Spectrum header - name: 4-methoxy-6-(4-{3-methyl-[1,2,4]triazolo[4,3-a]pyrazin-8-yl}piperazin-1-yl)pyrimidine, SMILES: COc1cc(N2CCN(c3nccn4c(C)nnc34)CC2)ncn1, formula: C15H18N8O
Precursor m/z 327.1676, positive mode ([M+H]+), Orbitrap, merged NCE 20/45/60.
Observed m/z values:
327.167:100 202.109:17 178.098:11 176.093:42 152.082:44 149.082:4 137.071:5 135.066:16 111.055:37 109.076:3 108.056:6 94.040:3
